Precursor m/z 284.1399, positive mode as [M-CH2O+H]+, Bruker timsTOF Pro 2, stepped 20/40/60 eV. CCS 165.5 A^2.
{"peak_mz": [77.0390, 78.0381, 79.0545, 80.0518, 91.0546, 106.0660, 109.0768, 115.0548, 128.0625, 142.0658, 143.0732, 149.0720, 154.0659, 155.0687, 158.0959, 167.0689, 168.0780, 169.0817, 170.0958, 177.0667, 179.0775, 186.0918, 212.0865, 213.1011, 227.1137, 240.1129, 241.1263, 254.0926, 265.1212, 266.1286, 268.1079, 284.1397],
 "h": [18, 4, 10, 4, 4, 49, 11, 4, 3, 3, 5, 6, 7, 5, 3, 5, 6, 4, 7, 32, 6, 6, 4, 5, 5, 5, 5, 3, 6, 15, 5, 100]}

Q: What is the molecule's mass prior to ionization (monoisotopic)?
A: 313.1426
Q: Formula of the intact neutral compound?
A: C17H19N3O3
Q: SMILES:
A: Cc1ncc2n1CC(C(=O)Nc1cccc(CC(=O)O)c1)CC2
